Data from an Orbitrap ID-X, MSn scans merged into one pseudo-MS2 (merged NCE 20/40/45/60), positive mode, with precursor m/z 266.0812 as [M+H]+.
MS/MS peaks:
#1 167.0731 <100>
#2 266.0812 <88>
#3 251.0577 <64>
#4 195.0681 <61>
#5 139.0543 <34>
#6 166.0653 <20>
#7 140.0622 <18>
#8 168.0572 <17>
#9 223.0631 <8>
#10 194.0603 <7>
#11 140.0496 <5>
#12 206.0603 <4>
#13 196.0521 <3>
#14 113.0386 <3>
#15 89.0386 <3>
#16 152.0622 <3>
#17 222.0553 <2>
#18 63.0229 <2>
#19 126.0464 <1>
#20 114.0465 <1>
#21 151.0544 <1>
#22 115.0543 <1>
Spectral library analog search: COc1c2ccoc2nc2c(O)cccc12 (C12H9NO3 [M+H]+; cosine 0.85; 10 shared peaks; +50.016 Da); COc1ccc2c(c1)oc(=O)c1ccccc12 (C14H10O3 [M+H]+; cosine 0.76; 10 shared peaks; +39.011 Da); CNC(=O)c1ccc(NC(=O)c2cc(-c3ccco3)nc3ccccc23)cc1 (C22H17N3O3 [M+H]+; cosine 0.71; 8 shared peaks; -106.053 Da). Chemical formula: C16H11NO3. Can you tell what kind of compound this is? Alkaloids and derivatives / Aristolactams. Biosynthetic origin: Alkaloids > Tyrosine alkaloids. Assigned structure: c12c3cc4ccccc4c1c(O)c(OC)cc2C(=O)N3. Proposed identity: Piperolactam A.
